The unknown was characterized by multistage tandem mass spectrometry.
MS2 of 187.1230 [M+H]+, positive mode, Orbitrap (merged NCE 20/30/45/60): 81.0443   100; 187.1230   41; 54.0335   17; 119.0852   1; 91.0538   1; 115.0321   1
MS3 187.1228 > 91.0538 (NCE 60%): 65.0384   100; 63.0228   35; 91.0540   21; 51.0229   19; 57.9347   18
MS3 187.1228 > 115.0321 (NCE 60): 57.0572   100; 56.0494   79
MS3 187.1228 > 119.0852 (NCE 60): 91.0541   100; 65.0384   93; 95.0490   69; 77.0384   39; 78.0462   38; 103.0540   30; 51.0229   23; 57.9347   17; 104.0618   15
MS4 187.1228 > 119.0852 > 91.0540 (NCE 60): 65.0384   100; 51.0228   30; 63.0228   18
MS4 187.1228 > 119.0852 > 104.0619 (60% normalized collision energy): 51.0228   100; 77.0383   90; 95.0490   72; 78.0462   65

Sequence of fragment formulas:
C12H15N2+ -(C5H8N2)-> C7H7+
C12H15N2+ -(C3H4N2)-> C9H11+ -(C2H4)-> C7H7+
C12H15N2+ -(C3H4N2)-> C9H11+ -(CH3)-> C8H8+
What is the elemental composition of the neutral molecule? C12H14N2
Give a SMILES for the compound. Cc1cccc(Cc2cnc[nH]2)c1C
Can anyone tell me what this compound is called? Detomidine
